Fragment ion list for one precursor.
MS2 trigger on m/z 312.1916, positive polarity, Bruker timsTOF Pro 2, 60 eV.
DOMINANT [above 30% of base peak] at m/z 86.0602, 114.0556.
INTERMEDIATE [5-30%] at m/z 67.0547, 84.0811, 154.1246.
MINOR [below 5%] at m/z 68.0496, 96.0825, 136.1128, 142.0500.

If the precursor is [M+H]+, then M = 312.1916 - 1.0073 = 311.1843 Da.
Got 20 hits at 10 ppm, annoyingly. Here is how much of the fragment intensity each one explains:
C15H25N3O4 -0.6 ppm, 100%
C14H28F2NO2P +5.6 ppm, 98%
C13H24F3N3O2 +7.3 ppm, 98%
C11H21N9O2 +8.0 ppm, 100%
Both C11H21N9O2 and C15H25N3O4 rationalize the MS/MS pattern to the same extent, and the correct formula is C15H25N3O4 (-0.6 ppm, RDBE 5).
Interpreting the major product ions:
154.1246 C9H16NO+, loss of C6H10N2O3
114.0556 C5H8NO2+, loss of C10H18N2O2
86.0602 C4H8NO+, loss of C11H18N2O3
84.0811 C5H10N+, loss of C10H16N2O4
67.0547 C5H7+, loss of C10H19N3O4
The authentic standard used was N-[(1R,2S)-2-(3-hydroxypyrrolidin-1-yl)cyclopentyl]-2-(3-oxomorpholin-4-yl)acetamide, C15H25N3O4, SMILES O=C(CN1CCOCC1=O)NC1CCCC1N1CCC(O)C1.
